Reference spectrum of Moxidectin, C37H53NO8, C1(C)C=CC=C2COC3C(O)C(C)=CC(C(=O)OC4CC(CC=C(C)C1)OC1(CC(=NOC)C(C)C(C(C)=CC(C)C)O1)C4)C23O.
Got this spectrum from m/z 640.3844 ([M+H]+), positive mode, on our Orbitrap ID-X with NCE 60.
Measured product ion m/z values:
BEGIN PEAKS
{79.0538, 55%} (C6H7+)
{81.0695, 51%} (C6H9+)
{91.0538, 58%} (C7H7+)
{95.0488, 36%} (C6H7O+)
{98.0596, 100%} (C5H8NO+)
{105.0695, 69%} (C8H9+)
{107.0851, 36%} (C8H11+)
{122.0960, 40%} (C8H12N+)
{128.0617, 37%}
{143.0852, 67%} (C11H11+)
{145.0643, 40%}
{148.0752, 33%} (C9H10NO+)
END PEAKS
